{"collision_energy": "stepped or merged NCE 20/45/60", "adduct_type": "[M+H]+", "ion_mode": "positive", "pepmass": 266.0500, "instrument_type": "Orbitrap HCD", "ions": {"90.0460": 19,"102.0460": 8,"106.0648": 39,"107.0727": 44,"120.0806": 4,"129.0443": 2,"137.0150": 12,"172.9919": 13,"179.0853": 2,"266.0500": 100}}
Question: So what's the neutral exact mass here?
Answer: 265.0425
Question: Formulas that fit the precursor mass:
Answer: C14H13Cl2N (+0.8 ppm), C9H12FNO5S (+2.6 ppm), C10H14ClFNO2P (-2.8 ppm), C12H9ClFN3O (+3.4 ppm), C7H14F3NO2S2 (+3.5 ppm); 16 CHNOPSFCl formulas within 5 ppm
Question: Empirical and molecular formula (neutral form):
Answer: C14H13Cl2N
Question: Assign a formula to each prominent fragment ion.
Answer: 172.9919 C8H7Cl2+, 137.0150 C8H6Cl+, 107.0727 C7H9N+, 106.0648 C7H8N+, 90.0460 C7H6+
Question: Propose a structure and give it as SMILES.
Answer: Nc1ccc(CCc2ccc(Cl)c(Cl)c2)cc1
Question: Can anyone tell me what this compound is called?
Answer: 4-(3,4-Dichlorophenethyl)aniline
